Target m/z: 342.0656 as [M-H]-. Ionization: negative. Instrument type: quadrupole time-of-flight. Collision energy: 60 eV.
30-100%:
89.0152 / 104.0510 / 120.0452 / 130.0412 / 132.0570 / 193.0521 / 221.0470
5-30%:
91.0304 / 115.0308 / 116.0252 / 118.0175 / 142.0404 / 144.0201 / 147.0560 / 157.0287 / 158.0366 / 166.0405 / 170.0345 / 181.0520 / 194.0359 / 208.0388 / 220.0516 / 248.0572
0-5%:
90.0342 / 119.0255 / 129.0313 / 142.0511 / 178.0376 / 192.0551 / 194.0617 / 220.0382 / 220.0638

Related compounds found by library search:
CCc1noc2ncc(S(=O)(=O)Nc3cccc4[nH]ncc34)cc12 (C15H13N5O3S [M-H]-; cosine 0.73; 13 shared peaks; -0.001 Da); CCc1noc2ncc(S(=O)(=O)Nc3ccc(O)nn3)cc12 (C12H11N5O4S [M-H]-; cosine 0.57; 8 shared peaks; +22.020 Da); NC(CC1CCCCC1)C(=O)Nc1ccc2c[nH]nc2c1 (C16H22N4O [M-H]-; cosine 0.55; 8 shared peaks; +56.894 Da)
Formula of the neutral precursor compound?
C15H13N5O3S
Which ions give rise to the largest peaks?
147.0560 C8H7N2O-; 132.0570 C7H6N3-; 130.0412 C7H4N3-; 115.0308 C7H3N2-; 91.0304 C5H3N2-; 89.0152 C5HN2-
Anyone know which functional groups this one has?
aniline nitrogen, sulfonamide, benzene ring, pyridine, pyrazole
Elucidated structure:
CCc1noc2ncc(S(=O)(=O)Nc3ccc4cn[nH]c4c3)cc12
Exam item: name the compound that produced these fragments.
3-ethyl-N-(1H-indazol-6-yl)-[1,2]oxazolo[5,4-b]pyridine-5-sulfonamide
